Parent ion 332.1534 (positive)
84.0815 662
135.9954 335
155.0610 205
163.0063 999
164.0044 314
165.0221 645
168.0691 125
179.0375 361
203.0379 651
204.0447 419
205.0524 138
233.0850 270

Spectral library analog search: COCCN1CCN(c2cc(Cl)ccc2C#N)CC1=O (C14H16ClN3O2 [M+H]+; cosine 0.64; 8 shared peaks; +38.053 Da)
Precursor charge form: [M+H]+
Give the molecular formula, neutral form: C18H22ClN3O
Deduce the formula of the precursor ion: C18H23ClN3O+
Fragmentation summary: 203.0379 C11H8ClN2+; 163.0063 C8H4ClN2+; 84.0815 C5H10N+
Resolved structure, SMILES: N#Cc1ccc(N2CCC(CN3CCCCC3=O)CC2)cc1Cl
Which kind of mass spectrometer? Bruker timsTOF Pro 2
CE: 60 eV
